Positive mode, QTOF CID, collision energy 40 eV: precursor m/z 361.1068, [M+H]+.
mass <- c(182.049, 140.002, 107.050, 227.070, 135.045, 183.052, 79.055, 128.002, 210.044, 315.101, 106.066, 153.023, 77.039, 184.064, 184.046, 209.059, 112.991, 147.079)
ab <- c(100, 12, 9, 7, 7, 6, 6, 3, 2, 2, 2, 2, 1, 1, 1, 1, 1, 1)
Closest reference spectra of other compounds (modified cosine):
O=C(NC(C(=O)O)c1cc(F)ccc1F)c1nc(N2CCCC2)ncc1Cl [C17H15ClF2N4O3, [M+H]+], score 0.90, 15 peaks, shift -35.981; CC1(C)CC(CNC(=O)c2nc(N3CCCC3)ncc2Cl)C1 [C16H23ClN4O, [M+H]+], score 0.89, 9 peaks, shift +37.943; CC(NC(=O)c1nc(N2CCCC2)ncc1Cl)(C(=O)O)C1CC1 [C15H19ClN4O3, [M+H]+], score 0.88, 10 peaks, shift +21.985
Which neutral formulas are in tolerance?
C16H9FN10 (-0.1 ppm), C17H17ClN4O3 (+1.7 ppm), C15H13F5N4O (-4.0 ppm), C12H23ClFN2O5P (-6.1 ppm), C13H23Cl2FN2O4 (-6.6 ppm); 120 CHNOPSFCl formulas within 10 ppm
What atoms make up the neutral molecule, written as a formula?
C17H17ClN4O3
What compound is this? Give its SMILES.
O=C(NC(C(=O)O)c1ccccc1)c1nc(N2CCCC2)ncc1Cl
